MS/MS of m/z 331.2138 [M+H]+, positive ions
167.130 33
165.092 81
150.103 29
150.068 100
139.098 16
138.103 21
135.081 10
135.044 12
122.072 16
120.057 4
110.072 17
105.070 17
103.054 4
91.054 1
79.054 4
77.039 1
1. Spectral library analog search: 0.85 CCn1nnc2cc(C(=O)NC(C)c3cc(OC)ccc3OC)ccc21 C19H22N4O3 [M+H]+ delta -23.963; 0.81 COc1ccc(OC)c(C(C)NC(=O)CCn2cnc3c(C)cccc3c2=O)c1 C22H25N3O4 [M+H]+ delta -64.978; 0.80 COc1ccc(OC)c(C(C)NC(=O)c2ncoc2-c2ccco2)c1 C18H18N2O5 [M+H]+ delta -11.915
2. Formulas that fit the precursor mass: C15H27FN4O3 (-0.6 ppm), C16H31N2O3P (-2.1 ppm), C17H31ClN2O2 (-2.7 ppm), C18H26N4O2 (+2.9 ppm); 19 CHNOPSFCl formulas within 10 ppm
3. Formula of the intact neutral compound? C18H26N4O2
4. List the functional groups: methoxy, secondary amine, benzene ring
5. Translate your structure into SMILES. COc1ccc(OC)c(C(C)NCc2nnc(C3CCC3)n2C)c1
6. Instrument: Bruker timsTOF Pro 2
7. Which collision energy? 40 eV
8. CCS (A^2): 258.9
